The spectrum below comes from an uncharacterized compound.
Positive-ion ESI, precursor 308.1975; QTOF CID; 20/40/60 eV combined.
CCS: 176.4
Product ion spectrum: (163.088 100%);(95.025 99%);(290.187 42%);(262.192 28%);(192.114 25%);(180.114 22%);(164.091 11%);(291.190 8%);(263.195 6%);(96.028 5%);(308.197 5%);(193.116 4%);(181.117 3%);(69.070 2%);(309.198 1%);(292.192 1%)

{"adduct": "[M+H]+", "formula": "C16H25N3O3", "smiles": "CCC(CC)(CNC(=O)c1ccn(C2CCCC2)n1)C(=O)O"}
